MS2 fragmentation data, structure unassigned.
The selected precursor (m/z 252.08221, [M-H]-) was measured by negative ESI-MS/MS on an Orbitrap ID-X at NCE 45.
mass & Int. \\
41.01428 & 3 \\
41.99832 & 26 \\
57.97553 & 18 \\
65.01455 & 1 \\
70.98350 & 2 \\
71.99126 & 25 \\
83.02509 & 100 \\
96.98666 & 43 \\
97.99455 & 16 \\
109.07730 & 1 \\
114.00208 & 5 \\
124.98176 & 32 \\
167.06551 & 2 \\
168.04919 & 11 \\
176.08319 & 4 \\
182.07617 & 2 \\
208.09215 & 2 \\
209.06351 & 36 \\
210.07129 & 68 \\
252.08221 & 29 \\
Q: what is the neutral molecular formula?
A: C11H15N3O2S
Q: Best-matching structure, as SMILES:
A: O=C(c1csc(NC(C)=O)n1)N1CCCCC1
